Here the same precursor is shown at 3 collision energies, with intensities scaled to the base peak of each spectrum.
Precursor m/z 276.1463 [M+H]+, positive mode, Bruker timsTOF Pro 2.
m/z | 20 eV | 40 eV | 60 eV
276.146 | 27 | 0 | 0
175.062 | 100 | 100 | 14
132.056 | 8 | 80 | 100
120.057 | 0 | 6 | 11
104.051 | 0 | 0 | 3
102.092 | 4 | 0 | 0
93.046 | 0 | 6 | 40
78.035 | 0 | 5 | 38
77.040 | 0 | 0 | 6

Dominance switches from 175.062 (C8H7N4O+) to 132.056 (C7H6N3+) across the collision energy range.
{"fragments": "175.062 C8H7N4O+, 132.056 C7H6N3+, 120.057 C6H6N3+, 93.046 C5H5N2+, 78.035 C5H4N+", "formula": "C13H17N5O2", "smiles": "CC1COCCN1C(=O)NCc1nnc2ccccn12"}
